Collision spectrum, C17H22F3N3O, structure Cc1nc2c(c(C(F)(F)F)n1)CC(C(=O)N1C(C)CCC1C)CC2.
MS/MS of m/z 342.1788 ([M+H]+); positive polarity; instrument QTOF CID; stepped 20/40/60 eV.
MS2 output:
over 30%: 215.080 [C10H10F3N2+] 342.180 [C17H23F3N3O+]
5 to 30%: 100.113 [C6H14N+] 195.074 213.065 [C10H8F3N2+]
up to 5%: 126.092 [C7H12NO+] 127.036 154.047 174.054 [C8H7F3N+] 200.057 [C9H7F3N2+]
